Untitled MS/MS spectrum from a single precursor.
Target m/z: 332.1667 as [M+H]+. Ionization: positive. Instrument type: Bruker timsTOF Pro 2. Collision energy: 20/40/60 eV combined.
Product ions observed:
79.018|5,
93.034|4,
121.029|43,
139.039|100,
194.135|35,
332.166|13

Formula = C19H22FNO3
Groups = carboxylic acid; tertiary amine; benzene ring; piperidine; furan; aryl fluoride
Smiles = Cc1oc(CN2CCC(Cc3ccccc3F)CC2)cc1C(=O)O
